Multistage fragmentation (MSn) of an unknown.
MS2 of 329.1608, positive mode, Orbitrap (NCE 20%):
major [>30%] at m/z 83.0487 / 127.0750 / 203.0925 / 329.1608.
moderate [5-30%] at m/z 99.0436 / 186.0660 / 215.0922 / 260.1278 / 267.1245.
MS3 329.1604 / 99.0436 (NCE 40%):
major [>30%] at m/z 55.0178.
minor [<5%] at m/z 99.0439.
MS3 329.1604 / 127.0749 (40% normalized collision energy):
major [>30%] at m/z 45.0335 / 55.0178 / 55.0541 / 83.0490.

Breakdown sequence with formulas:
C17H21N4O3+, minus C12H14N4O gives C5H7O2+
C17H21N4O3+, minus C10H10N4O gives C7H11O2+
Adduct: [M+H]+
Formula: C17H20N4O3
Smiles: O=C(c1cccc(Cn2cncn2)c1)N1CCC2(CC1)OCCO2
Name: 8-{3-[(1H-1,2,4-TRIAZOL-1-YL)METHYL]BENZOYL}-1,4-DIOXA-8-AZASPIRO[4.5]DECANE
